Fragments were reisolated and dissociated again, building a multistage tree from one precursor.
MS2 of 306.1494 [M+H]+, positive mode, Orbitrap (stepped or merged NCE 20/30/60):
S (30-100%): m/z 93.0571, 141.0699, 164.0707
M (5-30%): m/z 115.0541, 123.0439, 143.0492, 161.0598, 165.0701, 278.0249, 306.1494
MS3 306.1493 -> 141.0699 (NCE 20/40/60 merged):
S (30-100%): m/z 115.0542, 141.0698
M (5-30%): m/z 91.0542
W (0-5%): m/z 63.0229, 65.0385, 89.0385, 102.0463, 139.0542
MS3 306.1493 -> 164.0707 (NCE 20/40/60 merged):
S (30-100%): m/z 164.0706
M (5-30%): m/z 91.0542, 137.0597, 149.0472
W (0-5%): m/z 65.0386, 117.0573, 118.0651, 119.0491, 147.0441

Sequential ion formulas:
C20H20NO2+ -(C9H11NO2)-> C11H9+
C20H20NO2+ -(C11H10)-> C9H10NO2+
Question: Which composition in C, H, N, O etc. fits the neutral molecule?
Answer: C20H19NO2
Question: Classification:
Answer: Tetrahydroisoquinolines
Question: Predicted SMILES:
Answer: Oc1cc2c(cc1O)C(Cc1cccc3ccccc13)NCC2
